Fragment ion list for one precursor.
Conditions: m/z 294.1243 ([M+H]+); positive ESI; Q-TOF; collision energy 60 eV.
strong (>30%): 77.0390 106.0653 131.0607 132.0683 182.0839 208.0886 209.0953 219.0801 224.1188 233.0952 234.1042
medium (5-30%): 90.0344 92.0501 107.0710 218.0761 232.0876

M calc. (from [M+H]+): 294.1243 - 1.0073 = 293.1170 Da
Only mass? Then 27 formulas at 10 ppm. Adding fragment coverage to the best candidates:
C17H15N3O2 +2.0 ppm, 92%
C9H19N5O4S +4.3 ppm, 80%
C10H12FN9O +7.3 ppm, 92%
C12H21FNO4P -7.5 ppm, 78%
Fragment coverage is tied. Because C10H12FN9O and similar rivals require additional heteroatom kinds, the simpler C17H15N3O2 is chosen (+2.0 ppm; RDBE 12).
Assigned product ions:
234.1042 C15H12N3+, loss of C2H4O2
224.1188 C14H14N3+, loss of C3H2O2
208.0886 C13H10N3+, loss of C4H6O2
131.0607 C8H7N2+, loss of C9H9NO2
106.0653 C7H8N+, loss of C10H8N2O2
Substructure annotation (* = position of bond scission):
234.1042 *Nc1cc(C)ccc1-c1nc2ccccc2nc1*
131.0607 *c1nc2ccccc2nc1*
106.0653 *Nc1cc(C)ccc1*
Output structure CC(=O)Nc1cc(C)ccc1-c1nc2ccccc2nc1O, formula C17H15N3O2.
